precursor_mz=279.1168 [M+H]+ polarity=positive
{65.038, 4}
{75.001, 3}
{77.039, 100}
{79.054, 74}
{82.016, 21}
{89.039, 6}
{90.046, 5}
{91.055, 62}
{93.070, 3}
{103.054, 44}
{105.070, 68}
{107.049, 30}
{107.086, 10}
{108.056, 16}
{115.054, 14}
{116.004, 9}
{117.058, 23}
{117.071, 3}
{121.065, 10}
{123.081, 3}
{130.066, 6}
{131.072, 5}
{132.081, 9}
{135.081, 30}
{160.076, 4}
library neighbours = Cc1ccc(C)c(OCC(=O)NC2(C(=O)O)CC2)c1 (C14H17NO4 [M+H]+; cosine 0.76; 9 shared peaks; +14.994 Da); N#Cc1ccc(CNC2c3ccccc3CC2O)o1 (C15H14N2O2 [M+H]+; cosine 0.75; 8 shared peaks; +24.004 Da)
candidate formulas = C14H18N2O2S (+2.2 ppm), C19H15FO (-4.2 ppm), C11H16F2N2O4 (+6.1 ppm), C7H15FN8OS (+7.8 ppm), C6H17ClF2N6O2 (+9.2 ppm); 28 CHNOPSFCl formulas within 10 ppm
formula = C14H18N2O2S
diagnostic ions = 77.039 = phenyl
smiles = CCCSc1nnc(COc2cc(C)ccc2C)o1
instrument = Bruker timsTOF Pro 2
collision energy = 60 eV
ccs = 166.0
